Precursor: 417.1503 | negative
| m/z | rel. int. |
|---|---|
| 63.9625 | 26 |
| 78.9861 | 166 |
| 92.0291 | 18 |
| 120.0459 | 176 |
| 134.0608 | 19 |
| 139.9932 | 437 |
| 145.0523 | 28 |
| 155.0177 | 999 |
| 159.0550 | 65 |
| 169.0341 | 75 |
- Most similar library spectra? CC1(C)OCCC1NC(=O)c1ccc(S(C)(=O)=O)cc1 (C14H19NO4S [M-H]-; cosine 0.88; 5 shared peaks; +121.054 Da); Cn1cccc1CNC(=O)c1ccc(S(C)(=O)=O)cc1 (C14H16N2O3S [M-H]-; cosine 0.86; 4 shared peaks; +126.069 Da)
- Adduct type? [M+HCOO]-
- Mass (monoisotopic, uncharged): 372.1508
- Which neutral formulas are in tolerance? C20H24N2O3S (+3.6 ppm), C19H26ClFO4 (+4.7 ppm), C13H18F6N6 (+6.4 ppm); 93 CHNOPSFCl formulas within 10 ppm
- Formula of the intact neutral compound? C20H24N2O3S
- What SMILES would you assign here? CC(NC(=O)NCC1(c2ccccc2)CC1)c1ccc(S(C)(=O)=O)cc1
- What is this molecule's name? 1-[1-(4-methanesulfonylphenyl)ethyl]-3-[(1-phenylcyclopropyl)methyl]urea
- Instrument: Bruker timsTOF Pro 2
- CE: 60 eV
- CCS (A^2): 202.7
